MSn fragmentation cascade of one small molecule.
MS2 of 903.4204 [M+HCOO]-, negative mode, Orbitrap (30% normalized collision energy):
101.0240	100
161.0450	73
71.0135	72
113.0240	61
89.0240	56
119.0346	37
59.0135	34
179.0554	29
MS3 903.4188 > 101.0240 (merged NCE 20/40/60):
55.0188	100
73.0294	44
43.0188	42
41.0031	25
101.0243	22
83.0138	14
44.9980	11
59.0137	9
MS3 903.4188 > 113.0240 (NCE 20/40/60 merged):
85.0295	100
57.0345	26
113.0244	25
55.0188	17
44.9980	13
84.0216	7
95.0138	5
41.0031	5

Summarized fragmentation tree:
C43H67O20- -(C39H62O17)-> C4H5O3-
C43H67O20- -(C38H62O17)-> C5H5O3-
Question: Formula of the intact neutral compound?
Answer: C42H66O18
Question: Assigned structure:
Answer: COC1C(O)C(OC2CCC3(C)C(CCC4C3CCC3(C)C(C5=CC(=O)OC5)CCC43O)C2)OC(C)C1OC1OC(COC2OC(CO)C(O)C(O)C2O)C(O)C(O)C1O
Question: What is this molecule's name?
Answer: Thevetin B
Question: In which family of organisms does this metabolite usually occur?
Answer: Apocynaceae
